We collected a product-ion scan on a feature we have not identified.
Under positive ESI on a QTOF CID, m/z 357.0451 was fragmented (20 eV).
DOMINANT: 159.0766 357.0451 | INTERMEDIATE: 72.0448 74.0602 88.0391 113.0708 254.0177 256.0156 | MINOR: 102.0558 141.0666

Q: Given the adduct [M+H]+, what is the neutral mass? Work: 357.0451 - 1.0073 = 356.0378 Da.
Allowing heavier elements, C14H17BrN2O4 fits at +1.8 ppm (RDBE 7).
Peak-by-peak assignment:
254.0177 C11H13BrNO+, loss of C3H5NO3
159.0766 C6H11N2O3+, loss of C8H7BrO
113.0708 C5H9N2O+, loss of C9H9BrO3
102.0558 C4H8NO2+, loss of C10H10BrNO2
88.0391 C3H6NO2+, loss of C11H12BrNO2
74.0602 C3H8NO+, loss of C11H10BrNO3
72.0448 C3H6NO+, loss of C11H12BrNO3
Correct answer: C(=O)(CN1CCOC(c2ccccc2Br)C1)NCC(=O)O with formula C14H17BrN2O4
